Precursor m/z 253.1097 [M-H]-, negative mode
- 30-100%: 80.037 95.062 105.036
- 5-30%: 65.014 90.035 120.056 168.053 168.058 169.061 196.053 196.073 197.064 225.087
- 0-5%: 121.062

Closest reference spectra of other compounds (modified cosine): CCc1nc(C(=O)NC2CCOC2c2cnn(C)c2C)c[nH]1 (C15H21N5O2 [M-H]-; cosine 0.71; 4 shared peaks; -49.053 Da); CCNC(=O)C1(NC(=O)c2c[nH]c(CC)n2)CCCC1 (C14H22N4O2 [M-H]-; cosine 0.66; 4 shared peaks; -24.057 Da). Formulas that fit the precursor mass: C14H14N4O (+0.8 ppm), C12H19N2O2P (-5.7 ppm), C10H22O5S (-7.2 ppm); 15 CHNOPSFCl formulas within 10 ppm. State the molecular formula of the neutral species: C14H14N4O. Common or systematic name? N-[4-(cyanomethyl)phenyl]-3-ethyl-1H-pyrazole-5-carboxamide. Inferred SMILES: CCc1cc(C(=O)Nc2ccc(CC#N)cc2)[nH]n1. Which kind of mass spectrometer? Bruker timsTOF Pro 2. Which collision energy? 60 eV. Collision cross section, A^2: 165.1.
